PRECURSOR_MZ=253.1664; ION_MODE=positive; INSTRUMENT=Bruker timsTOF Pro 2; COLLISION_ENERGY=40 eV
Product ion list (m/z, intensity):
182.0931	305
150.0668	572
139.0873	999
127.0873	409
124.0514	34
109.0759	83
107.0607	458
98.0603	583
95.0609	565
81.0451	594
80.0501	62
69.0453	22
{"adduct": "[M+H]+", "formula": "C12H20N4O2", "smiles": "COCCn1cc(CNC(=O)N2CCCC2)cn1"}
